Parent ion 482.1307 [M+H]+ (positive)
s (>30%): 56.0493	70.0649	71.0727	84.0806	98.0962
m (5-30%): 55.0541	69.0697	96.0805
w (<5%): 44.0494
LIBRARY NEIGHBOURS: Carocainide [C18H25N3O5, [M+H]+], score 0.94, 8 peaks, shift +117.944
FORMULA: C25H24ClN3O3S
PRECURSOR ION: C25H25ClN3O3S+
FRAGMENTS: 98.0962 C6H12N+; 84.0806 C5H10N+; 71.0727 C4H9N+; 70.0649 C4H8N+; 56.0493 C3H6N+
GROUPS: methoxy, tertiary amine, benzene ring, pyrrolidine, thiophene, pyrimidine, aryl chloride
SMILES: COc1cc(-n2cnc3cc(-c4ccc(Cl)cc4)sc3c2=O)ccc1OCCN1CCCC1
INSTRUMENT: Orbitrap ID-X
COLLISION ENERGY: NCE 60%
